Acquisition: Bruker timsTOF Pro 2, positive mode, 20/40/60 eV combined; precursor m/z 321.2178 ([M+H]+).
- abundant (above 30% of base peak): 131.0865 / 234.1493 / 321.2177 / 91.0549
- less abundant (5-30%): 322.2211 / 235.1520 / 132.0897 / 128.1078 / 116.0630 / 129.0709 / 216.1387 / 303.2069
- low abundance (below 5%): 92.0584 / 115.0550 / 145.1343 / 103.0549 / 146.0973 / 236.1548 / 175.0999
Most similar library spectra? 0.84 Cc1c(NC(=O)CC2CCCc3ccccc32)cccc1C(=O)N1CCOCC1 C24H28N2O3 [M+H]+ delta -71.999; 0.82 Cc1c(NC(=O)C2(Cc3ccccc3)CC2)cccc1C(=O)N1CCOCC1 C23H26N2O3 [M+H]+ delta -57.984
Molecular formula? C18H28N2O3
Precursor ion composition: C18H29N2O3+
In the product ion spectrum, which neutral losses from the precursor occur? C4H9NO (morpholine) to 234.1493
Peaks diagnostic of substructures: 91.0549 = benzyl/tropylium
SMILES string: CC(CNC(=O)C(CCCO)c1ccccc1)N1CCOCC1
